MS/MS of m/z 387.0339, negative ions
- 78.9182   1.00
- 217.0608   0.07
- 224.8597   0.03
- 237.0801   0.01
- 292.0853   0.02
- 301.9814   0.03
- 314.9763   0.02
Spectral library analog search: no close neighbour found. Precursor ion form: [M-H]-. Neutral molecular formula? C18H17BrN2O3. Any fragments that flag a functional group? 78.9182 = bromide. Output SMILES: COc1cc(NC(=O)c2cccc(Br)c2)ccc1N1CCCC1=O. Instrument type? Orbitrap ID-X. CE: NCE 60.
